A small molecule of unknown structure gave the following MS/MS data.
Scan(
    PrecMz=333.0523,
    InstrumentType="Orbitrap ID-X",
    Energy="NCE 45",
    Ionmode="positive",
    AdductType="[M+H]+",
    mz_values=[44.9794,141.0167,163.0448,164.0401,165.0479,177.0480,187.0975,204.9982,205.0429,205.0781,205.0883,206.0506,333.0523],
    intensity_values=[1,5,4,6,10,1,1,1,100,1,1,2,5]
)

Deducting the [M+H]+ adduct from the precursor gives 333.0523 - 1.0073 = 332.0450 Da.
Mass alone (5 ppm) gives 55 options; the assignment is C16H13FN2OS2, error -0.9 ppm, RDBE 11.
Fragment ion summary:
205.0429 C10H9N2OS+, loss of C6H5FS
165.0479 C8H9N2S+, loss of C8H5FOS
164.0401 C8H8N2S+, loss of C8H6FOS
141.0167 C7H6FS+, loss of C9H8N2OS
What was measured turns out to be Cc1nc2cc(NC(=O)CSc3ccc(F)cc3)ccc2s1, i.e. C16H13FN2OS2.
